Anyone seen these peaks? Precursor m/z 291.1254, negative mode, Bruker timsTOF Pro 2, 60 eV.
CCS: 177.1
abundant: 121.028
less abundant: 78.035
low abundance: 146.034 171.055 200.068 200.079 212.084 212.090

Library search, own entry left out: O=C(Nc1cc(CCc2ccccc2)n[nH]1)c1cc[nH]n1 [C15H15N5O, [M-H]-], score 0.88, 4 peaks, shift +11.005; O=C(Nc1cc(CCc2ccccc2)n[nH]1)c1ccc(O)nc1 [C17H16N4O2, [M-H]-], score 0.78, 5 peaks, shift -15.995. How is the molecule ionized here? [M-H]-. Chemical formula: C17H16N4O. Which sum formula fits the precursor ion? C17H15N4O-. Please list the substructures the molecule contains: amide; benzene ring; pyridine; pyrazole. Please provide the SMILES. O=C(Nc1cc(CCc2ccccc2)n[nH]1)c1cccnc1. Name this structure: N-[3-(2-phenylethyl)-1H-pyrazol-5-yl]pyridine-3-carboxamide.
